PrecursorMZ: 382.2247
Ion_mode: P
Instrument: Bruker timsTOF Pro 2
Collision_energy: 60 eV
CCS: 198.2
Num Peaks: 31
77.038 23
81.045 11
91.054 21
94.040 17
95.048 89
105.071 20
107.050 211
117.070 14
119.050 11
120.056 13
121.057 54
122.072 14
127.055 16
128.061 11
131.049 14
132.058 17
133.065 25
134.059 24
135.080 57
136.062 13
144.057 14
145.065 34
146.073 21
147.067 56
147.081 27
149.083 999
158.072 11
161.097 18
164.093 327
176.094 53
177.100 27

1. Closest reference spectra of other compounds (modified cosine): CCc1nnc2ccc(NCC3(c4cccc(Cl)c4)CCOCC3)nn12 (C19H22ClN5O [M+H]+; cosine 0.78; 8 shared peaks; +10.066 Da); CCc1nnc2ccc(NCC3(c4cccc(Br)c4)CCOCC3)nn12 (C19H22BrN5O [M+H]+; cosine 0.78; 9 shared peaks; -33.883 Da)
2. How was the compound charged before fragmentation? [M+H]+
3. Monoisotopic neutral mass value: 381.2165
4. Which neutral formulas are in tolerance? C16H30F3N5S (+0.1 ppm), C21H27N5O2 (+2.5 ppm), C13H28F5N5O2 (+2.9 ppm), C17H32FNO7 (+3.0 ppm), C21H35NOS2 (+3.7 ppm); 35 CHNOPSFCl formulas within 10 ppm
5. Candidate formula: C21H27N5O2
6. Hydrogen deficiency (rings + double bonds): 11
7. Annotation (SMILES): CCOc1ccc(C2(CNc3ccc4nnc(CC)n4n3)CCOCC2)cc1
